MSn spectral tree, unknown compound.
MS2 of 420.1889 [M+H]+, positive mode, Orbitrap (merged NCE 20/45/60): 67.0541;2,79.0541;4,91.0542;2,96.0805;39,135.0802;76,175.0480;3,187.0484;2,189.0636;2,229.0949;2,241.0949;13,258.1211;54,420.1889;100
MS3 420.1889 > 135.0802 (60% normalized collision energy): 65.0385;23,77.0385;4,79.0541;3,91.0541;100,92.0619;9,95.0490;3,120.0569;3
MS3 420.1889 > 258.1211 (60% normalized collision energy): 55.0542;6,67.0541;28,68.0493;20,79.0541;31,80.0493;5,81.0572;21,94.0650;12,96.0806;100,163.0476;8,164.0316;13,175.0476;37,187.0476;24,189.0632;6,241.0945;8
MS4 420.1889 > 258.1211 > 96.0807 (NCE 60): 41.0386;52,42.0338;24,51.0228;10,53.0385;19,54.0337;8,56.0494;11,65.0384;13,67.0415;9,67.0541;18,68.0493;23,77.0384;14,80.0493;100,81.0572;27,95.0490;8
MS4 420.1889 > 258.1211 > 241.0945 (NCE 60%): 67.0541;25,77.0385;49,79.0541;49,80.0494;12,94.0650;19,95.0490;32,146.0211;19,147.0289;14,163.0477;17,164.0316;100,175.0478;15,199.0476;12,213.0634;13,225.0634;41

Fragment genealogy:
C22H25F3N3O2+ -(C13H14F3N3O)-> C9H11O+
C22H25F3N3O2+ -(C10H10O2)-> C12H15F3N3+ -(C6H5F3N2)-> C6H10N+
C22H25F3N3O2+ -(C10H10O2)-> C12H15F3N3+ -(H3N)-> C12H12F3N2+
Provide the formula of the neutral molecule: C22H24F3N3O2
Best-matching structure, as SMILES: COc1ccc(CC(=O)N2CCC3CN(c4ccc(C(F)(F)F)cn4)CC32)cc1C
